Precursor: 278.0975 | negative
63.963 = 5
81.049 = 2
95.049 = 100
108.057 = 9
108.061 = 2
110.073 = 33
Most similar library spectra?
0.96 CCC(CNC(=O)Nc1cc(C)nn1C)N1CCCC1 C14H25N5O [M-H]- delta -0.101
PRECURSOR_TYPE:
[M-H]-
Candidate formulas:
C11H11F2N7 (+1.3 ppm), C13H17N3O2S (+2.3 ppm), C10H15F6NO (-3.6 ppm), C11H22NO3PS (-3.7 ppm), C12H22ClNO2S (-4.3 ppm); 24 CHNOPSFCl formulas within 10 ppm
Formula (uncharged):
C13H17N3O2S
Substructures:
sulfonamide; benzene ring; pyrazole
Putative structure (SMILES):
Cc1cc(NS(=O)(=O)CCc2ccccc2)n(C)n1
Which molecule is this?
N-(1,3-dimethyl-1H-pyrazol-5-yl)-2-phenylethane-1-sulfonamide
Instrument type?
Bruker timsTOF Pro 2
Which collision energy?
60 eV
Collision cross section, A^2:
167.2
